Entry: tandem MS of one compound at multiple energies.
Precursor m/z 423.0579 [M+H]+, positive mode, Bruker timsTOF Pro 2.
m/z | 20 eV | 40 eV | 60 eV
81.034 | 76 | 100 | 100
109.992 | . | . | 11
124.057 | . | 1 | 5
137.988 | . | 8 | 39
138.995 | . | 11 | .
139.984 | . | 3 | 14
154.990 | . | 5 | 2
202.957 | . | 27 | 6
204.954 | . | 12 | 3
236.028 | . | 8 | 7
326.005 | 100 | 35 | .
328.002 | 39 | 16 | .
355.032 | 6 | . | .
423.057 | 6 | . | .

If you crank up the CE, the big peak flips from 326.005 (C14H10ClFNO3S+) to 81.034 (C5H5O+).
Which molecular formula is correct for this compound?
C19H16ClFN2O4S
Structure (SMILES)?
CN(c1ccc(F)cc1)S(=O)(=O)c1ccc(Cl)c(C(=O)NCc2ccco2)c1
